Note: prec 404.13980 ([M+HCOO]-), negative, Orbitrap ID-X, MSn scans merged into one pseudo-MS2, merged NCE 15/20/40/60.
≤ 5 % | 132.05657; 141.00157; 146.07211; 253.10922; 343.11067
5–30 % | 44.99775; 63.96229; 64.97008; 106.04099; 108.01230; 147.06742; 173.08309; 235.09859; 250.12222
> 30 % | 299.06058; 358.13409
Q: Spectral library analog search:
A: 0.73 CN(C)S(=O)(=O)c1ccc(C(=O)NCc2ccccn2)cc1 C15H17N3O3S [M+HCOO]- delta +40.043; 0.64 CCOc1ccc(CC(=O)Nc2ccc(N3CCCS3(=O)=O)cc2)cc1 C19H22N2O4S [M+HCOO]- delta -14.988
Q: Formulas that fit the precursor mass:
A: C17H21N5O2S (0.0 ppm), C16H23ClFN3O3 (+1.1 ppm), C22H18FN3O (-5.0 ppm); 33 CHNOPSFCl formulas within 5 ppm
Q: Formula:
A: C17H21N5O2S
Q: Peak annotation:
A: 358.13409 C17H20N5O2S-, 299.06058 C14H11N4O2S-, 235.09859 C14H11N4-, 173.08309 C9H9N4-, 147.06742 C7H7N4-, 108.01230 C2H6NO2S-, 64.97008 HO2S-, 63.96229 O2S-
Q: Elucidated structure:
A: Cc1cc2c(NC(C)c3cccc(S(=O)(=O)N(C)C)c3)nccn2n1
Q: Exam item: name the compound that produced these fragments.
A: N,N-dimethyl-3-[1-({2-methylpyrazolo[1,5-a]pyrazin-4-yl}amino)ethyl]benzene-1-sulfonamide
